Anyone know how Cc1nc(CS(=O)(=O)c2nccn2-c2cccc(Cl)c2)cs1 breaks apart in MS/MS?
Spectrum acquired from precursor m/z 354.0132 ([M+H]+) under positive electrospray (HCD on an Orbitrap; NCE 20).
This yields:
- major: 112.0215 [C5H6NS+], 290.0515
- moderate: 130.0321, 249.0249, 354.0129 [C14H13ClN3O2S2+]
- minor: 224.9887 [C9H6ClN2OS+], 257.0716
